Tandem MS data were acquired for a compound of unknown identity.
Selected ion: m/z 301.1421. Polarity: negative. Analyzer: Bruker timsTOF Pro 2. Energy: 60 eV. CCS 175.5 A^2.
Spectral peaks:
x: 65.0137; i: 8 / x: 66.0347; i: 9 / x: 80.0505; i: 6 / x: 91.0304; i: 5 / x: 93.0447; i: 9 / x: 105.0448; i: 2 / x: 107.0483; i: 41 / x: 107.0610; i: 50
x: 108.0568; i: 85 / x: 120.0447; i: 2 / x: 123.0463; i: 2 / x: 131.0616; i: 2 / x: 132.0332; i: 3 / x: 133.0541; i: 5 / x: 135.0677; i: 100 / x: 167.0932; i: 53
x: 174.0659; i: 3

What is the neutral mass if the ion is [M-H]-? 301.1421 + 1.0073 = 302.1494 Da.
Mass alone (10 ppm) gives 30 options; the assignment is C14H18N6O2, error +0.8 ppm, RDBE 9.
Assigned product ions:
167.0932 C7H11N4O-, loss of C7H6N2O
135.0677 C6H7N4-, loss of C8H10N2O2
108.0568 C5H6N3-, loss of C9H11N3O2
107.0610 C6H7N2-, loss of C8H10N4O2
93.0447 C5H5N2-, loss of C9H12N4O2
What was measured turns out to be COC1CN(C(=O)c2cc(C3CC3)[nH]n2)CC1c1c[nH]nn1, i.e. C14H18N6O2.
